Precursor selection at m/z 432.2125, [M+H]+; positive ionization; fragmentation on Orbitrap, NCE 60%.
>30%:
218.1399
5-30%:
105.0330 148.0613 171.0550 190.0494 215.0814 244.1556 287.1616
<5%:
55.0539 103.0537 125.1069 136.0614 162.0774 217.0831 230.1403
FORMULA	C23H25N7O2
SMILES	c1(-c2cc(C(=O)NCCn3ncc4c(N5CCCCCC5)ncnc43)no2)ccccc1
